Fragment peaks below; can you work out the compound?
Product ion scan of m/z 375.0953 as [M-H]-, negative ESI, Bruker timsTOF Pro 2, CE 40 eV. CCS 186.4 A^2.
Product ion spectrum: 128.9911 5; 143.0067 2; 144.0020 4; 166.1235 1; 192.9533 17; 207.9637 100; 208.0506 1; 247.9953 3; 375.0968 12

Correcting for [M-H]-, the parent compound comes out at 375.0953 + 1.0073 = 376.1026 Da.
formula_candidates=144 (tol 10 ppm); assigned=C16H22ClFN2O3S; error=+0.6 ppm; rdbe=6
Diagnostic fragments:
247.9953 C9H8ClFNO2S-, loss of C7H13NO
207.9637 C6H4ClFNO2S-, loss of C10H17NO
192.9533 C6H3ClFO2S-, loss of C10H18N2O
128.9911 C6H3ClF-, loss of C10H18N2O3S
Here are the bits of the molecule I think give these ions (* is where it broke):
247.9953 *C(C)(C)NS(=O)(=O)c1ccc(F)c(Cl)c1
207.9637 *NS(=O)(=O)c1ccc(F)c(Cl)c1
192.9533 *S(=O)(=O)c1ccc(F)c(Cl)c1
128.9911 *c1ccc(F)c(Cl)c1
Compound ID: 2-(3-chloro-4-fluorobenzenesulfonamido)-N-(cyclopentylmethyl)-2-methylpropanamide; molecular formula C16H22ClFN2O3S; SMILES CC(C)(NS(=O)(=O)c1ccc(F)c(Cl)c1)C(=O)NCC1CCCC1
